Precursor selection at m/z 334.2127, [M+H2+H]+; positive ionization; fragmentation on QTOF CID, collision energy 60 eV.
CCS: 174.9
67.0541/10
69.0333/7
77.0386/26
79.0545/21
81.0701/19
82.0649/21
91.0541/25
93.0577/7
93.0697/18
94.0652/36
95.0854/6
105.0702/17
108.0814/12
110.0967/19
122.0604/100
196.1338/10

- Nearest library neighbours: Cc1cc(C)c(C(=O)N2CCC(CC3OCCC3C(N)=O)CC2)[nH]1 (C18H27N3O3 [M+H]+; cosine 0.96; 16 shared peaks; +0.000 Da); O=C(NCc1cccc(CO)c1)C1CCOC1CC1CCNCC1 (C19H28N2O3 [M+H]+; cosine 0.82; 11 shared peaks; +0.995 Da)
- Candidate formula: C18H25N3O3
- Label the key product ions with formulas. 122.0604 C7H8NO+, 110.0967 C7H12N+, 94.0652 C6H8N+, 91.0541 C7H7+, 82.0649 C5H8N+, 81.0701 C6H9+, 79.0545 C6H7+, 77.0386 C6H5+
- Report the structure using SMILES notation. CN1C(=O)CCc2cc(CN3CCCC(O)(CC(N)=O)C3)ccc21
